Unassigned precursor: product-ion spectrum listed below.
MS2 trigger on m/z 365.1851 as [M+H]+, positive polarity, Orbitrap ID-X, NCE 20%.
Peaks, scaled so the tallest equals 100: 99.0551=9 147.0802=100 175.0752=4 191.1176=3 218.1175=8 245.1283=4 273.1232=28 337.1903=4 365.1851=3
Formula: C22H24N2O3
Smiles: COc1ccc2c(c1)C(C(=O)N1CCNC(=O)C1c1ccccc1C)CC2
